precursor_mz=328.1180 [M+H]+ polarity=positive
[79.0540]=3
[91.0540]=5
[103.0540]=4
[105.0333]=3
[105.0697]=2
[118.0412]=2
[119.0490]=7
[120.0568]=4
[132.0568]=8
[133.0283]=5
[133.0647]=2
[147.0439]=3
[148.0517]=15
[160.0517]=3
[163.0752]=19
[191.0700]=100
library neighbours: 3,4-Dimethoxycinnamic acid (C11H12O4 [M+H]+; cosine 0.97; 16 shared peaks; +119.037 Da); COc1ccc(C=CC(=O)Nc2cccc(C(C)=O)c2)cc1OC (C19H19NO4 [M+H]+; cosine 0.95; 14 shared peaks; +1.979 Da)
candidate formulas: C18H17NO5 (+0.2 ppm), C15H18FNO6 (-3.3 ppm), C11H14F5N5O (-3.4 ppm); 26 CHNOPSFCl formulas within 5 ppm
formula: C18H17NO5
fragments: 191.0700 C11H11O3+; 163.0752 C10H11O2+; 148.0517 C9H8O2+; 132.0568 C9H8O+; 119.0490 C8H7O+
class: Phenylpropanoids and polyketides > Cinnamic acids and derivatives > Cinnamic acid amides
name: tranilast
smiles: COc1ccc(C=CC(=O)Nc2ccccc2C(=O)O)cc1OC
instrument: Orbitrap ID-X
collision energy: stepped or merged NCE 15/20/60
